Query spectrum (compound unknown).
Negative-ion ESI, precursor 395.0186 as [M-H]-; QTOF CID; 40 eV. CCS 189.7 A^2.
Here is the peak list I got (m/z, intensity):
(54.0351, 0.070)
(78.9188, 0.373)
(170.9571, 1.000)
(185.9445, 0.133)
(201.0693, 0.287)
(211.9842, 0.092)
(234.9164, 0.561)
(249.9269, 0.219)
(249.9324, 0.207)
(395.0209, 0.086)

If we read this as [M-H]-, the neutral should be 395.0186 + 1.0073 = 396.0259 Da.
The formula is C15H17BrN4O2S (+0.8 ppm, RDBE 9).
Proposed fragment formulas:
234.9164 C5H4BrN2O2S-, loss of C10H12N2
170.9571 C5H4BrN2-, loss of C10H12N2O2S
78.9188 Br-, loss of C15H16N4O2S; bromide
54.0351 C3H4N-, loss of C12H12BrN3O2S
Explained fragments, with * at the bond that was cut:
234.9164 *S(=O)(=O)c1cc(Br)cnc1N
170.9571 *c1cc(Br)cnc1N
This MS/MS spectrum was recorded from N1(S(=O)(=O)c2cc(Br)cnc2N)CCC(Cc2ccncc2)C1, which has the formula C15H17BrN4O2S.
